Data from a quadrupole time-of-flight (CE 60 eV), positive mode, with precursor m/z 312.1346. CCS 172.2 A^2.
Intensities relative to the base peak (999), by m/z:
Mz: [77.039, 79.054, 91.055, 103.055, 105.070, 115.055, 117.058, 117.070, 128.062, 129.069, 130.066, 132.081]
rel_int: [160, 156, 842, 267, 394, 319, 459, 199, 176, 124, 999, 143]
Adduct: [M+H]+
Candidate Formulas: C17H17N3O3 (+1.1 ppm), C10H17N9OS (-1.1 ppm), C14H24ClF2NS (-4.1 ppm), C13H23ClFNO4 (-8.5 ppm); 37 CHNOPSFCl formulas within 10 ppm
Formula: C17H17N3O3
Fragments: 130.066 C9H8N+; 117.058 C8H7N+; 91.055 C7H7+
Groups: tertiary amine; benzene ring; morpholine; furan
Smiles: c1ccc(C2CN(Cc3nc(-c4ccoc4)no3)CCO2)cc1
Name: 4-{[3-(furan-3-yl)-1,2,4-oxadiazol-5-yl]methyl}-2-phenylmorpholine
